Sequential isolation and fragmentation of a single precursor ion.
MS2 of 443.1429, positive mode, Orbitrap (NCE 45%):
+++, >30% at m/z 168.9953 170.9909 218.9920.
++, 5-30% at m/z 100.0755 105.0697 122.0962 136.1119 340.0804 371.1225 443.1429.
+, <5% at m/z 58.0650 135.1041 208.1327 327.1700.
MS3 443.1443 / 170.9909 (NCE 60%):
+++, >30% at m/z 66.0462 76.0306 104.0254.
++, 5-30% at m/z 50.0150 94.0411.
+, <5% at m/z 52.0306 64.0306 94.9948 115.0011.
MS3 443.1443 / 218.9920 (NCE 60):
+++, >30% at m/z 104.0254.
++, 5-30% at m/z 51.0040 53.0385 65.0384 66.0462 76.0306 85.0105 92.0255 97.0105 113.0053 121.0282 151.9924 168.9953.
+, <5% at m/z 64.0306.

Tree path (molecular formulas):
C20H25F2N2O5S+, minus C13H21FN2O3 gives C7H4FO2S+
C20H25F2N2O5S+, minus C12H20N2O2 gives C8H5F2O3S+
adduct	[M+H]+
formula	C20H24F2N2O5S
smiles	CC1OC2(CC3CCC(C2)N3C(=O)c2ccccc2S(=O)(=O)C(F)F)CN(C)C1=O
